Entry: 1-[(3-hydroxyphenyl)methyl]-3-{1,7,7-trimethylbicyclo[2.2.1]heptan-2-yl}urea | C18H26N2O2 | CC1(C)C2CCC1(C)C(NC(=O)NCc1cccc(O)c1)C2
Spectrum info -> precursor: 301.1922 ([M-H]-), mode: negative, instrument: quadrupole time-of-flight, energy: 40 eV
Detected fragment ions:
93.035; 7
95.051; 3
106.043; 18
120.046; 9
122.061; 100
148.041; 7
301.192; 10
